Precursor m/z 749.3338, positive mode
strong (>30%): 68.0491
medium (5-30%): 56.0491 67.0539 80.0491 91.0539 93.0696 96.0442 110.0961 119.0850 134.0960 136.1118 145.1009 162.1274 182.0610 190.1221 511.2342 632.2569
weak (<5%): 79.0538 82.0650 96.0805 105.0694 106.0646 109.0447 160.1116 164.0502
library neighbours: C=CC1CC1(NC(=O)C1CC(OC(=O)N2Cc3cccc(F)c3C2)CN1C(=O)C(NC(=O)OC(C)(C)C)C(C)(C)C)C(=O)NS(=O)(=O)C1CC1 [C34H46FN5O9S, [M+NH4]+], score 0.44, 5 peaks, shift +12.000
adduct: [M+NH4]+
formula: C35H46FN5O9S
precursor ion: C35H50FN6O9S+
diagnostic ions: 109.0447 = fluorobenzyl; 91.0539 = benzyl/tropylium
groups: amide; lactam; sulfonamide; carbamate; benzene ring; pyrrolidine; aryl fluoride
smiles: C(=O)(NC1CCCCCC=CC2CC2(C(=O)NS(=O)(=O)C2CC2)NC(=O)C2CC(OC(=O)N3Cc4cccc(F)c4C3)CN2C1=O)OC(C)(C)C
name: Danoprevir
instrument: Orbitrap ID-X
collision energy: stepped or merged NCE 15/20/60
